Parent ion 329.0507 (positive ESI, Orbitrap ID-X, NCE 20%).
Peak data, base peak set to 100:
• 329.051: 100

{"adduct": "[M+H]+", "neutral_mass": "328.0437", "formula": "C17H13ClN2OS"}
